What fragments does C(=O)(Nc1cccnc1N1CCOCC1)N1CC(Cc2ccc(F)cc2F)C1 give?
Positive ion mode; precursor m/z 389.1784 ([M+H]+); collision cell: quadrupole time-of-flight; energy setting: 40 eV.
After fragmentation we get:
mz,intensity
120.057,13
127.037,7
134.072,5
136.052,2
162.067,66
167.068,10
184.094,4
206.093,100
Collision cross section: 191.9
